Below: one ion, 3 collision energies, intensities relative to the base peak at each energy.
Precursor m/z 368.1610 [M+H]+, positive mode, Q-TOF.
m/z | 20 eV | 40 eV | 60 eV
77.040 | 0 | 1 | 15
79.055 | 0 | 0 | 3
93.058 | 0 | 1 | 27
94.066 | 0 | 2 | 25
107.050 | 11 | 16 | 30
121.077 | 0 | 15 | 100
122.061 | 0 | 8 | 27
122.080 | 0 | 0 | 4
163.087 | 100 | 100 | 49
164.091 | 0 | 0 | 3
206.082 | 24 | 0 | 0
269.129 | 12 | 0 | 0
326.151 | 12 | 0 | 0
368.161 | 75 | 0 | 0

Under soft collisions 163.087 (C9H11N2O+) leads; under hard collisions 121.077 (C7H9N2+) leads.
1. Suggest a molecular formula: C20H21N3O4
2. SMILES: CC(=O)Nc1ccc(N2CC(C(=O)NCc3cccc(O)c3)CC2=O)cc1
3. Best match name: 1-(4-acetamidophenyl)-N-[(3-hydroxyphenyl)methyl]-5-oxopyrrolidine-3-carboxamide
